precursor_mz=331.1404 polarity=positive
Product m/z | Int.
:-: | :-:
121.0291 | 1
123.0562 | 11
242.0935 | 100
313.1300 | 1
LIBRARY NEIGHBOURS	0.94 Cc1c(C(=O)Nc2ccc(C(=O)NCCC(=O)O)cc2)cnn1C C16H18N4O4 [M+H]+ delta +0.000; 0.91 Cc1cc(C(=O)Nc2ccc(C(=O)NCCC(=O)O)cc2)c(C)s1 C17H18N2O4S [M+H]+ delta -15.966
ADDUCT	[M+H]+
NEUTRAL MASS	330.1328
FORMULA	C16H18N4O4
FRAGMENTS	242.0935 C13H12N3O2+, 123.0562 C6H7N2O+
NAME	3-{[4-(1,3-dimethyl-1H-pyrazole-4-amido)phenyl]formamido}propanoic acid
SMILES	Cc1nn(C)cc1C(=O)Nc1ccc(C(=O)NCCC(=O)O)cc1
INSTRUMENT	Bruker timsTOF Pro 2
COLLISION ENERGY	20 eV
CCS	187.2
